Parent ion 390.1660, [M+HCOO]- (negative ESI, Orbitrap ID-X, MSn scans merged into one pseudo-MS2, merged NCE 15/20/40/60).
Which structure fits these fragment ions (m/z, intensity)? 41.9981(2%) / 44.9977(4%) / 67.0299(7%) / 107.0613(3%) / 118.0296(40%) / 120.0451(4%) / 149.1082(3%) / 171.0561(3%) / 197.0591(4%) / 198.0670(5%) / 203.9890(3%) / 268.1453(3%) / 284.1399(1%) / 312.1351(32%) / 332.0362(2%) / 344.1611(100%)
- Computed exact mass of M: 345.1689
- Which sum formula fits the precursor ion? C19H24N3O6-
- Determine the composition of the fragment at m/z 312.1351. C17H18N3O3-
- Which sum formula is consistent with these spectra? C18H23N3O4
- Putative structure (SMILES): c1ccc(O)cc1C(NC(=O)c1ccnn1C(CC)CC)C(=O)OC
